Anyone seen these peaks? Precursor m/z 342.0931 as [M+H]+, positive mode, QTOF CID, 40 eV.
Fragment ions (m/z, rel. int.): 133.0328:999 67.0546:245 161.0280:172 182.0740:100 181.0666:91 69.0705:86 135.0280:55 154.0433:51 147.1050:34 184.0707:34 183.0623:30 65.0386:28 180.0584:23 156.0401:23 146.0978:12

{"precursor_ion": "C16H21ClNO3S+", "formula": "C16H20ClNO3S", "rdbe": "7", "groups": "amide; benzene ring; aryl chloride", "smiles": "Cc1cc(Cl)cc2c1N(C(=O)C1CCS(=O)(=O)CC1)CCC2"}
